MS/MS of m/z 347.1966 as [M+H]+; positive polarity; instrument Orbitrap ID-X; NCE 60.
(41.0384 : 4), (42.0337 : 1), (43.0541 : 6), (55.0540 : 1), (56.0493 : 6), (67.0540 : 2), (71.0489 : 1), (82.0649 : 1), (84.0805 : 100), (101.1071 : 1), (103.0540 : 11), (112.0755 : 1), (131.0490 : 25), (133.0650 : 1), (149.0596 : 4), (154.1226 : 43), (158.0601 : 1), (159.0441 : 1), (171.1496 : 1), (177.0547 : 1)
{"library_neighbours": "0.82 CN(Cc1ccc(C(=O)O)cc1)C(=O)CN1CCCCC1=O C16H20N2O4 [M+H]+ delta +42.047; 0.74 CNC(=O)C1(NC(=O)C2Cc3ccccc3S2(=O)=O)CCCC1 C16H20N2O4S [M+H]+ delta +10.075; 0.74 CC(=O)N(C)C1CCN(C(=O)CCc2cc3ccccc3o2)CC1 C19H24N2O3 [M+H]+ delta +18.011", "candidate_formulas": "C19H26N2O4 (+0.2 ppm), C15H30F3O3P (+2.5 ppm), C14H29F3N2O2S (-2.5 ppm), C16H27FN2O5 (-3.1 ppm); 20 CHNOPSFCl formulas within 5 ppm", "formula": "C19H26N2O4", "precursor_ion": "C19H27N2O4+", "smiles": "CC(C)C(=O)NC1CCCN(C(=O)CCc2ccccc2C(=O)O)C1"}
